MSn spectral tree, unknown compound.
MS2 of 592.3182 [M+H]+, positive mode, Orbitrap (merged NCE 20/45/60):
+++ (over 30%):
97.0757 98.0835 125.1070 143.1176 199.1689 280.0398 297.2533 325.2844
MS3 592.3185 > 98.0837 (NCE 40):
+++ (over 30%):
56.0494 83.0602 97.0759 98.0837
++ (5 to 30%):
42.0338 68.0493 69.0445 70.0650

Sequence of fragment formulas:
C32H45F3N3O2S+ -(C27H35F3NO2S)-> C5H10N2+
{"formula": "C32H44F3N3O2S", "smiles": "CCCCCCCCCC(=O)OCCN1CCN(CCCN2c3ccccc3Sc3ccc(C(F)(F)F)cc32)CC1", "name": "Fluphenazine decanoate"}
